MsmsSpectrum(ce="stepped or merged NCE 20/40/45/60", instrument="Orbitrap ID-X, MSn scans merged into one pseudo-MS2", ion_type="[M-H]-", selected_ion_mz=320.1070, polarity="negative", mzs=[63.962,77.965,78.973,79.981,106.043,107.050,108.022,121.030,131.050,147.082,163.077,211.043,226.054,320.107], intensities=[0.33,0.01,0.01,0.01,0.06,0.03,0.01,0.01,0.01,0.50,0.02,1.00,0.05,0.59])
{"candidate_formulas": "C11H23F3NO2PS (+1.1 ppm), C15H19N3O3S (-1.4 ppm), C23H15NO (-3.4 ppm), C12H20FN3O4S (-4.9 ppm); 28 CHNOPSFCl formulas within 5 ppm", "formula": "C15H19N3O3S", "precursor_ion": "C15H18N3O3S-", "fragments": "226.054 C10H12NO3S-; 211.043 C10H11O3S-; 147.082 C10H11O-; 106.043 C7H6O-; 63.962 O2S-", "smiles": "Cc1n[nH]c(C)c1NS(=O)(=O)c1ccc2c(c1)CC(C)(C)O2"}
